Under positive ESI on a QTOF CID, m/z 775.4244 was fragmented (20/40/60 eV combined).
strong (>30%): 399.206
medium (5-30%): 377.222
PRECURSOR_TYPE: [2M+Na]+
Q: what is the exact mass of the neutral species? 376.2162
What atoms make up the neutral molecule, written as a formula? C21H29FN2O3
Which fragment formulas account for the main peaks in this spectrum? 399.206 C21H29FN2NaO3+
Suggested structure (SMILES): CC(CC(=O)N1CCC(O)(CNC(=O)CC2(C)CC2)C1)c1cccc(F)c1
